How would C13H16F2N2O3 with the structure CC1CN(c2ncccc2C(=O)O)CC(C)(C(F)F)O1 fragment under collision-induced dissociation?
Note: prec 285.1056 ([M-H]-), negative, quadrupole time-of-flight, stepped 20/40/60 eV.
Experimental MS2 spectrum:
-----
285.107   297 (C13H15F2N2O3-)
201.104   313 (C12H13N2O-)
157.077   25 (C10H9N2-)
133.077   1000 (C8H9N2-)
117.045   31 (C7H5N2-)
107.032   44 (C4H5F2O-)
94.031   609
93.046   59 (C5H5N2-)
93.016   33 (C3H3F2O-)
87.025   85 (C4H4FO-)
-----
CCS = 162.7
